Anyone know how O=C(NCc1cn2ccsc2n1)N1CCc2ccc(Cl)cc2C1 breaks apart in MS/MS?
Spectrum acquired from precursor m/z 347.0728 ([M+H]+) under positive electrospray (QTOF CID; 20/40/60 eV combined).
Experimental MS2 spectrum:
mz,intensity
111.002,13
137.018,100
168.058,6
176.027,3
180.024,56
194.037,2
347.073,4
Collision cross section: 184.6
